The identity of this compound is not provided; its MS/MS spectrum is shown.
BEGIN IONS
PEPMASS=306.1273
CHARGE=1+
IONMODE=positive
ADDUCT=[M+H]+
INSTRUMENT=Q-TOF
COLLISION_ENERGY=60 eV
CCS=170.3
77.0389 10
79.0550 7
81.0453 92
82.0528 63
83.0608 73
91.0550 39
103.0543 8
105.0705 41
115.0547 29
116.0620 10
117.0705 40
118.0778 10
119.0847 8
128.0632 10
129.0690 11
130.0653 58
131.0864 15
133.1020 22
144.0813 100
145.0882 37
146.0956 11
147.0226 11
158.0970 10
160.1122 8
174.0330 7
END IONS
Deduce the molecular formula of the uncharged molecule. C15H19N3O2S. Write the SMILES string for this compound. Cc1cc(C)c2c(c1)CN(S(=O)(=O)c1ccnn1C)CC2.
